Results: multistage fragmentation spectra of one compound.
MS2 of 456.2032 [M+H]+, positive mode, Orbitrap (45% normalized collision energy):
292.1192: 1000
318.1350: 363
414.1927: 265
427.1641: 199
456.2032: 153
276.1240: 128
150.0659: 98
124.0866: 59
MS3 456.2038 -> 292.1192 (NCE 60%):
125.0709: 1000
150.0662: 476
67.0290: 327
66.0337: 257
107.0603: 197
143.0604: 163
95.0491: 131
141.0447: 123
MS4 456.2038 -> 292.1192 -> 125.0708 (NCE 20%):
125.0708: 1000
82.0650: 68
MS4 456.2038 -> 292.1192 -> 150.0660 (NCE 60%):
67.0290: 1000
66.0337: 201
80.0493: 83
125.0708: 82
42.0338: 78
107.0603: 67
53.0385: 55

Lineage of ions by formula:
C26H26N5O3+ -(C10H12O2)-> C16H14N5O+
{"formula": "C26H25N5O3", "smiles": "CCOc1cc(C2CC(=O)Nc3c2c(-c2ccccc2)nn3-c2nc(C)cc(C)n2)ccc1O"}
